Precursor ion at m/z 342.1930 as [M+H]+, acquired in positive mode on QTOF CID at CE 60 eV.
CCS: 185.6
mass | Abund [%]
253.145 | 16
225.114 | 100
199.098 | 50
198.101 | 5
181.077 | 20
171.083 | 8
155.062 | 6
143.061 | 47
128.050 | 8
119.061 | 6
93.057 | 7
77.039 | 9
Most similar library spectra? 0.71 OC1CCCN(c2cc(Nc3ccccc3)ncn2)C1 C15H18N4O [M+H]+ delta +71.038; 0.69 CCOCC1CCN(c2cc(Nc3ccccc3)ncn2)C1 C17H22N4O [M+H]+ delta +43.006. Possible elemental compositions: C10H25ClFN9O (+0.8 ppm), C18H23N5O2 (+1.6 ppm), C13H24ClN9 (+4.1 ppm), C15H24F5N3 (-9.7 ppm); 32 CHNOPSFCl formulas within 10 ppm. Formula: C18H23N5O2. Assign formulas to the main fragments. 225.114 C13H13N4+, 199.098 C11H11N4+, 143.061 C9H7N2+. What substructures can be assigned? aniline nitrogen; carbamate; benzene ring; piperidine; pyrimidine. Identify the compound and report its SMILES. CN(C)C(=O)OC1CCCN(c2cc(Nc3ccccc3)ncn2)C1. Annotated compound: 1-[6-(phenylamino)pyrimidin-4-yl]piperidin-3-yl N,N-dimethylcarbamate.
